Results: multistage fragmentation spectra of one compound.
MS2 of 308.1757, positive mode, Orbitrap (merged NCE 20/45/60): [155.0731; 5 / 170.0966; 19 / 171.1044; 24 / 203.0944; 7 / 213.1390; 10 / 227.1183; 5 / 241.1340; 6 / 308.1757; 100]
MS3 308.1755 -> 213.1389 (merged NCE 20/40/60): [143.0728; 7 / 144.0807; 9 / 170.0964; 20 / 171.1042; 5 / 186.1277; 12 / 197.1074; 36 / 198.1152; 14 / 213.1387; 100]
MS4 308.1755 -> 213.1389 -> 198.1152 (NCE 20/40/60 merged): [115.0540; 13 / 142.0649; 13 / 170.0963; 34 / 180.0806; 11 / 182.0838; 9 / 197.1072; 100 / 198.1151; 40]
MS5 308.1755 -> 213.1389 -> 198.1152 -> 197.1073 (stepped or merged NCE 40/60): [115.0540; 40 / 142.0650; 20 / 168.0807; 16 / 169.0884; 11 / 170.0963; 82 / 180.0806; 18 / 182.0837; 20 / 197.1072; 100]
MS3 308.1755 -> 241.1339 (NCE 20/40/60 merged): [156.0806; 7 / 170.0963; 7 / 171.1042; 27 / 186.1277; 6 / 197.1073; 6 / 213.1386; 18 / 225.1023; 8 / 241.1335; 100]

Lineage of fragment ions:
C19H22N3O+ -(C5H5NO)-> C14H17N2+ -(CH3)-> C13H14N2+ -(H)-> C13H13N2+
C19H22N3O+ -(C4H5N)-> C15H17N2O+
How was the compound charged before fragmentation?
[M+H]+
Provide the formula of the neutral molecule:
C19H21N3O
Structure, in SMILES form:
CC(C)c1cc(C(=O)NCCn2cccc2)c2ccccc2n1
